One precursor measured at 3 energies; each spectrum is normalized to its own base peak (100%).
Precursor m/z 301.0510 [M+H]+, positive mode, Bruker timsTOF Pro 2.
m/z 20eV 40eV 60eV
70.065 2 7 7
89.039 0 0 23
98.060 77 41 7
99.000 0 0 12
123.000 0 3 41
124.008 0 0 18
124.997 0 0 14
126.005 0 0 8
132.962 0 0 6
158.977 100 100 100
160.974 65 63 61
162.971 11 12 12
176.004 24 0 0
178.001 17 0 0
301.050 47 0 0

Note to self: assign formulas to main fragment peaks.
176.004 C7H8Cl2N+, 158.977 C7H5Cl2+, 124.008 C7H5Cl+, 123.000 C7H4Cl+, 98.060 C5H8NO+, 89.039 C7H5+
What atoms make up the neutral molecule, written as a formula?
C13H14Cl2N2O2
Top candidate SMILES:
O=C1CCCC(C(=O)NCc2ccc(Cl)cc2Cl)N1
